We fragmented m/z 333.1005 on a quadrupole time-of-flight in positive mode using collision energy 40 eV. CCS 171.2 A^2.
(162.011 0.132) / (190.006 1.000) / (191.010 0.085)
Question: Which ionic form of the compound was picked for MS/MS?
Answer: [M+H]+
Question: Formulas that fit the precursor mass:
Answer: C17H17ClN2O3 (+1.4 ppm), C15H19ClF2N2S (+2.0 ppm), C10H13F5N4O3 (+7.4 ppm); 81 CHNOPSFCl formulas within 10 ppm
Question: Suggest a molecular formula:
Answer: C17H17ClN2O3
Question: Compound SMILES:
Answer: C1(C)CC(C(=O)O)CN(C(=O)c2ccc(Cl)c3cccnc23)C1
